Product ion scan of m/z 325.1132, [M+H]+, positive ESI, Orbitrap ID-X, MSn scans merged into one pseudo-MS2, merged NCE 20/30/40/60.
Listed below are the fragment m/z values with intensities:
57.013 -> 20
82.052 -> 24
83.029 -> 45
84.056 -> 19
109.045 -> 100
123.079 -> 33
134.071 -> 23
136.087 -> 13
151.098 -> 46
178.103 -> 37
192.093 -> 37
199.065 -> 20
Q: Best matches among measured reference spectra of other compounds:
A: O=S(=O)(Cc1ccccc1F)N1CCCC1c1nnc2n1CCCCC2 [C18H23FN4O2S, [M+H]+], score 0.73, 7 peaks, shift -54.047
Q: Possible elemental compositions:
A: C14H17FN4O2S (+0.9 ppm), C10H20ClF3N2O4 (-1.4 ppm), C11H18F2N4O3S (-2.6 ppm), C19H14F2N2O (-4.6 ppm); 30 CHNOPSFCl formulas within 5 ppm
Q: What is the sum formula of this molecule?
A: C14H17FN4O2S
Q: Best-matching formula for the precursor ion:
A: C14H18FN4O2S+
Q: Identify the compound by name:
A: 3-{1-[(3-FLUOROPHENYL)METHANESULFONYL]PYRROLIDIN-2-YL}-5-METHYL-4H-1,2,4-TRIAZOLE
Q: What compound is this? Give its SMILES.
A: [nH]1nc(C2CCCN2S(=O)(=O)Cc2cccc(F)c2)nc1C
